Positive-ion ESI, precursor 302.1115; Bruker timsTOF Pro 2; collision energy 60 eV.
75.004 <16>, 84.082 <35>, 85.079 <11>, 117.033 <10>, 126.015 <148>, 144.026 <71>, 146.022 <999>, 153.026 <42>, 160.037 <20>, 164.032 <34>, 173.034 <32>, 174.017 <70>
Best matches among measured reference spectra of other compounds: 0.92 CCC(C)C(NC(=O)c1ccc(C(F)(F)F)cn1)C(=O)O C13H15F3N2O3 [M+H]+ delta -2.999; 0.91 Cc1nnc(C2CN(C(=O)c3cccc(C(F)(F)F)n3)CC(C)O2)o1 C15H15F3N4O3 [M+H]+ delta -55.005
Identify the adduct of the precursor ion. [M+H]+
What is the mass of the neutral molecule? 301.1038
Which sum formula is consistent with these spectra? C13H14F3N3O2
Give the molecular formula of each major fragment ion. 174.017 C7H3F3NO+, 173.034 C9H5N2O2+, 153.026 C7H3F2N2+, 146.022 C6H3F3N+, 126.015 C6H2F2N+, 84.082 C5H10N+
Which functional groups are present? amide, lactam, pyridine, trifluoromethyl
Inferred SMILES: CC1C(=O)NCCCN1C(=O)c1cccc(C(F)(F)F)n1
